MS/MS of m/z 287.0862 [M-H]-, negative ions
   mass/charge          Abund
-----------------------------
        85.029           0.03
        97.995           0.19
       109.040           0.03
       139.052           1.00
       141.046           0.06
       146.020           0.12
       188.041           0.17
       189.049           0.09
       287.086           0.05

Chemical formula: C15H16N2O2S
What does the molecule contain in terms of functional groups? amide; benzene ring; thiazole
In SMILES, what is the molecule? O=C(Nc1nc(Cc2ccccc2)cs1)C1CCOC1
Instrument: Bruker timsTOF Pro 2
Which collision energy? 40 eV
CCS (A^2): 174.6
